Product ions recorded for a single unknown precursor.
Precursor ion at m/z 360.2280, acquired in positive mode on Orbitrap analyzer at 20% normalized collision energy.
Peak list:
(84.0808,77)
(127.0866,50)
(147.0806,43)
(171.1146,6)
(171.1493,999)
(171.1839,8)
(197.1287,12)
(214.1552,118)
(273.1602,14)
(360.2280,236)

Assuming [M+H]+, subtracting the adduct gives 360.2280 - 1.0073 = 359.2207 Da for the neutral.
15 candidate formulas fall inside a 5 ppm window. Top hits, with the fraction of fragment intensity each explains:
C20H29N3O3 -0.5 ppm, 99%
C13H29N9OS -2.4 ppm, 99%
C14H30N7O2P +2.4 ppm, 99%
C17H30FN3O4 -3.6 ppm, 95%
C13H26FN9O2 +3.8 ppm, 99%
Coverage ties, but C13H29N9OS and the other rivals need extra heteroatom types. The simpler C20H29N3O3 is right (-0.5 ppm; RDBE 8).
Breaking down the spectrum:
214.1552 C10H20N3O2+, loss of C10H10O
171.1493 C9H19N2O+, loss of C11H11NO2
147.0806 C10H11O+, loss of C10H19N3O2
127.0866 C6H11N2O+, loss of C14H19NO2
84.0808 C5H10N+, loss of C15H20N2O3
Candidate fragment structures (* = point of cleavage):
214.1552 *NC(=O)N1CCCC1CN1CCOCC1
171.1493 *N1CCCC1CN1CCOCC1
147.0806 *C1CCc2c(OC)cccc21
127.0866 *CC1CCCN1C(=O)N*
Structure: COc1cccc2c1CCC2NC(=O)N1CCCC1CN1CCOCC1 (C20H29N3O3).
Closely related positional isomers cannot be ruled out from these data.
